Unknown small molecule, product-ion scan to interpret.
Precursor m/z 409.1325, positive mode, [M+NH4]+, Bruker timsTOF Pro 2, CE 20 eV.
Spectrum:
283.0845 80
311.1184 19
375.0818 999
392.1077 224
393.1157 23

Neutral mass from [M+NH4]+: 409.1325 - 18.0338 = 391.0987 Da.
Tolerance 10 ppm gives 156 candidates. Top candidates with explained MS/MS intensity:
C19H19F2N3S2 -0.4 ppm, 100%
C9H17F4N9S2 +0.6 ppm, 100%
C13H21N5O5S2 +0.7 ppm, 100%
C18H18FN3O4S -3.9 ppm, 100%
Candidates C18H18FN3O4S and C19H19F2N3S2 explain the spectrum equally; C18H18FN3O4S is correct (-3.9 ppm, RDBE 11).
Going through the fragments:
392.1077 C18H19FN3O4S+, loss of ammonia from the adduct (H3N)
375.0818 C18H16FN2O4S+, loss of H6N2
Parts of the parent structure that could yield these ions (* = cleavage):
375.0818 *C(=O)c1ccc(CC(=O)Nc2cc(N3CCCS3(=O)=O)ccc2F)cc1
The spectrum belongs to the C18H18FN3O4S compound NC(=O)c1ccc(CC(=O)Nc2cc(N3CCCS3(=O)=O)ccc2F)cc1.
